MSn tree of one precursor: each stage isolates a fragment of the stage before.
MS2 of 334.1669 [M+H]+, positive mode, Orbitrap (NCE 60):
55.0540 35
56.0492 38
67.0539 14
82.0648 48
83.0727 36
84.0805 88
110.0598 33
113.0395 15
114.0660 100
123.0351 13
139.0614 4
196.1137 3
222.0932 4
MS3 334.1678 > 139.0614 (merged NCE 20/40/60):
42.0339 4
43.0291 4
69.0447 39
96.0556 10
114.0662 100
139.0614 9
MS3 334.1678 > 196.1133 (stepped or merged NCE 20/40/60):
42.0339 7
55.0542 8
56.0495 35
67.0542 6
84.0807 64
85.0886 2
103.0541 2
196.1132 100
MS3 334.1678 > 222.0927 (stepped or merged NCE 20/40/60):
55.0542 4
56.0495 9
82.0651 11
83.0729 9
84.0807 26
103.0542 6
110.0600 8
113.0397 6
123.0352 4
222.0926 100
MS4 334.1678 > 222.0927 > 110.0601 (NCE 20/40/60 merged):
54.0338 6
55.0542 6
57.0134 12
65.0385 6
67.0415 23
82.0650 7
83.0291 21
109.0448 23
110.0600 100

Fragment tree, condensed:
C16H21FN5O2+ -(C11H14FNO)-> C5H7N4O+
C16H21FN5O2+ -(C5H6N4O)-> C11H15FNO+
C16H21FN5O2+ -(C4H8N4)-> C12H13FNO2+ -(C6H5FO)-> C6H8NO+
Formula	C16H20FN5O2
Smiles	Cn1cnc(CNC(=O)N2CCCC2COc2ccc(F)cc2)n1
